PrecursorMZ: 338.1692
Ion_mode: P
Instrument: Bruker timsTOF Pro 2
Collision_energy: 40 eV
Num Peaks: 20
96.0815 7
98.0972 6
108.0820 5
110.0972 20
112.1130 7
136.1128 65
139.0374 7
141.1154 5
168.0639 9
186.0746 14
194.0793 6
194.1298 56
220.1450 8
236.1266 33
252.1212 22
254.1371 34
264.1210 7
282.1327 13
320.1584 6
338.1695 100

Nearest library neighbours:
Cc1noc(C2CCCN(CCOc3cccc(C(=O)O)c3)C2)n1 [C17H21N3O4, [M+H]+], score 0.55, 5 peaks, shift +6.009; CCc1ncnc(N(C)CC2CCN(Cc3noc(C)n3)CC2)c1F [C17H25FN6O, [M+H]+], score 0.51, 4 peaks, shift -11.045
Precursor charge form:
[M+H]+
Which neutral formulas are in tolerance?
C14H22F3N3O3 (+1.8 ppm), C19H28ClNS (-3.5 ppm), C17H21F2N3O2 (+5.2 ppm), C22H21F2N (-6.8 ppm); 37 CHNOPSFCl formulas within 10 ppm
Formula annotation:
C14H22F3N3O3
Any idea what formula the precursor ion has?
C14H23F3N3O3+
Annotate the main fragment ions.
254.1371 C11H19F3NO2+; 252.1212 C11H17F3NO2+; 236.1266 C11H17F3NO+; 186.0746 C6H11F3NO2+; 168.0639 C6H9F3NO+; 139.0374 C5H6F3O+; 112.1130 C7H14N+; 110.0972 C7H12N+
Can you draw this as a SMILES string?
Cc1noc(C2(C)CCN(CC(O)COCC(F)(F)F)CC2)n1
